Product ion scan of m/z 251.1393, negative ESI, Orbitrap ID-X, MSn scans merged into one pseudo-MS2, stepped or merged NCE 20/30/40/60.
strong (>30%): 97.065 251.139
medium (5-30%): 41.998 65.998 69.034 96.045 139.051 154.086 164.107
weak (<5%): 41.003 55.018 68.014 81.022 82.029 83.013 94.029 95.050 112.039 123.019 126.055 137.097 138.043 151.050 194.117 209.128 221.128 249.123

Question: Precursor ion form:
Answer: [M-H]-
Question: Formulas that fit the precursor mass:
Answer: C11H22F2N2S (-2.4 ppm), C13H20N2O3 (-3.2 ppm), C13H23ClF2 (+3.7 ppm); 5 CHNOPSFCl formulas within 5 ppm
Question: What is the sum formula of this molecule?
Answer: C13H20N2O3
Question: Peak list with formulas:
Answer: 154.086 C8H12NO2-, 97.065 C6H9O-, 96.045 C5H6NO-
Question: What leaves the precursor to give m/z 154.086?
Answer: C5H7NO
Question: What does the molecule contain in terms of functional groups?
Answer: amide, alcohol
Question: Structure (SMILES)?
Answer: Cc1noc(C)c1C(=O)NCC1(CO)CCCC1
